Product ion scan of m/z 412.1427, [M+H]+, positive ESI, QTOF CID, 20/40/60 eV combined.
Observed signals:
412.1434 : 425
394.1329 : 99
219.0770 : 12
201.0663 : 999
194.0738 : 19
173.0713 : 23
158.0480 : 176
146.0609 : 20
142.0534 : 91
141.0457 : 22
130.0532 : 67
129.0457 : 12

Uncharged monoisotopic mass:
411.1350
Fragment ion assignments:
394.1329 C22H21ClN3O2+; 201.0663 C11H9N2O2+; 142.0534 C9H6N2+
What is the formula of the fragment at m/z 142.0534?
C9H6N2+
Which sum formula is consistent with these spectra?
C22H22ClN3O3
Unsaturation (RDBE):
13
Any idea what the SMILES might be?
COc1ccc(-n2ccc(C(=O)N3CCC(O)(Cc4cccc(Cl)c4)C3)n2)cc1
Known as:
3-[(3-chlorophenyl)methyl]-1-[1-(4-methoxyphenyl)-1H-pyrazole-3-carbonyl]pyrrolidin-3-ol
